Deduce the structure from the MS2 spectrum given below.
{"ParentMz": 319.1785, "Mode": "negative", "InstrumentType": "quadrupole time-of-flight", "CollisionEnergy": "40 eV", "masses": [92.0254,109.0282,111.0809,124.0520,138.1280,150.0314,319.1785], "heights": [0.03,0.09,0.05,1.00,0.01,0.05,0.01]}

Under [M-H]-, neutral M equals 319.1785 + 1.0073 = 320.1858 Da.
Accurate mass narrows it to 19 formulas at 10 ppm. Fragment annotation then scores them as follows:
C9H24N10OS +0.8 ppm, 100%
C14H29N2O4P -2.2 ppm, 100%
C16H24N4O3 +2.9 ppm, 100%
C11H25ClN8O +5.6 ppm, 98%
Fragment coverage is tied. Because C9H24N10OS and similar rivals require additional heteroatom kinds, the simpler C16H24N4O3 is chosen (+2.9 ppm; RDBE 7).
Fragments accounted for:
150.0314 C6H4N3O2-, loss of C10H19NO
124.0520 C5H6N3O-, loss of C11H17NO2
111.0809 C7H11O-, loss of C9H12N4O2
109.0282 C6H5O2-, loss of C10H18N4O
The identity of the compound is COc1nccc(NC(=O)N2CCOC(C3CCCCC3)C2)n1, formula C16H24N4O3.
